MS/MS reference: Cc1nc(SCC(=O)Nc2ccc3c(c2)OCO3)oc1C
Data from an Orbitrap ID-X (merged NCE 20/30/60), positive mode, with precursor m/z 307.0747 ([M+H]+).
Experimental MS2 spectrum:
#Product m/z	norm. int.	ion
307.0745	0.24	C14H15N2O4S+
289.0644	0.05	C14H13N2O3S+
170.0269	1.00	C7H8NO2S+
161.0469	0.05	C9H7NO2+
148.0389	0.05	C8H6NO2+
142.0318	0.31	C6H8NOS+
137.0468	0.02	C7H7NO2+
128.0160	0.08	C5H6NOS+
120.0439	0.06	C7H6NO+
100.0211	0.08	C4H6NS+
98.0596	0.03	C5H8NO+
92.0490	0.08	C6H6N+
82.0647	0.23
55.0539	0.15
54.0335	0.02	C3H4N+
42.0336	0.03	C2H4N+
